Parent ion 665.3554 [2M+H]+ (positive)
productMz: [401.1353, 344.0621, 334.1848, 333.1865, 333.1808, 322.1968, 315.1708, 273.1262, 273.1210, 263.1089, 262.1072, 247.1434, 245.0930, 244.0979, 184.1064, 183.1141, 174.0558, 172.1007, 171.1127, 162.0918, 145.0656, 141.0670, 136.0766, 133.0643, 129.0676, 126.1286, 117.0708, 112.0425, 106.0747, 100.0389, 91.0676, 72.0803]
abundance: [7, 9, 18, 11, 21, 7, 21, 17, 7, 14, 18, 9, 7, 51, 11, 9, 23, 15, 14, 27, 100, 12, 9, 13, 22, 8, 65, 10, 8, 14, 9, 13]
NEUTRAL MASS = 332.1736
FORMULA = C18H24N2O4
FRAGMENTS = 244.0979 C14H14NO3+, 145.0656 C10H9O+, 117.0708 C9H9+
SMILES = CC(C)N1CC(C(=O)NCC(Cc2ccccc2)C(=O)O)CC1=O
INSTRUMENT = Bruker timsTOF Pro 2
COLLISION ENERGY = 60 eV
CCS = 249.2
